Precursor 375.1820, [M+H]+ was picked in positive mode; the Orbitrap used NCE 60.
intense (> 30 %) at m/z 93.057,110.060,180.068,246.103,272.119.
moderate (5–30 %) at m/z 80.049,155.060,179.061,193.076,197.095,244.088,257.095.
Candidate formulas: C15H27F4N2O2P (+0.3 ppm), C22H22N4O2 (+1.2 ppm), C16H28Cl2N6 (-1.4 ppm), C11H25ClF2N8O2 (-2.6 ppm), C12H23FN10OS (-3.7 ppm); 42 CHNOPSFCl formulas within 5 ppm. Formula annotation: C22H22N4O2. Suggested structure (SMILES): CC(C)OC(=O)NC1Cc2c(n(Cc3ccccn3)c3ccc(C#N)cc23)C1.
